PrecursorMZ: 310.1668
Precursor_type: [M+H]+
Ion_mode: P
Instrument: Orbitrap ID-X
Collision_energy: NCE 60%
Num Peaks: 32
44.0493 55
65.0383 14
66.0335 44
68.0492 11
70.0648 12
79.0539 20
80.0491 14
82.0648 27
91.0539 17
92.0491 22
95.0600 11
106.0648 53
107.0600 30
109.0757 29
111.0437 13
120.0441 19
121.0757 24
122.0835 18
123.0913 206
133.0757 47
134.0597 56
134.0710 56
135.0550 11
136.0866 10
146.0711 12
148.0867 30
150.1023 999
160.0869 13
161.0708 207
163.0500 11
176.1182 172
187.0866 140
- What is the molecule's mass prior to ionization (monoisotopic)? 309.1590
- Top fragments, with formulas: 187.0866 C11H11N2O+; 176.1182 C10H14N3+; 161.0708 C9H9N2O+; 150.1023 C8H12N3+; 134.0710 C7H8N3+
- Fragment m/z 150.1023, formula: C8H12N3+
- Candidate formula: C17H19N5O
- What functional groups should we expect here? aniline nitrogen, benzene ring, piperazine, pyrimidine
- Tentative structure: Cc1ncnc(N2CCN(c3nc4ccccc4o3)CC2)c1C
